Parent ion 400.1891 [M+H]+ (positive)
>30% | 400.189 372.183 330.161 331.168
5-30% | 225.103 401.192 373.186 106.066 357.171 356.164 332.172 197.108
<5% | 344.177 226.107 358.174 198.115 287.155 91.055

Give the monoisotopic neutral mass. 399.1808. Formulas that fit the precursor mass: C22H21N7O (+2.7 ppm), C10H25F4N7O5 (-8.8 ppm), C22H26FN3OS (+9.4 ppm); 89 CHNOPSFCl formulas within 10 ppm. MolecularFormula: C22H21N7O. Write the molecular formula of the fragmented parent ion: C22H22N7O+. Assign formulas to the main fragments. 330.161 C21H20N3O+, 225.103 C14H13N2O+, 106.066 C7H8N+. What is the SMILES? O=C(Nc1ccc(Cc2nnn[nH]2)cc1)C1CCn2c(cnc2-c2ccccc2)C1. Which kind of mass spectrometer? Bruker timsTOF Pro 2. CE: 20 eV. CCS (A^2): 192.8.
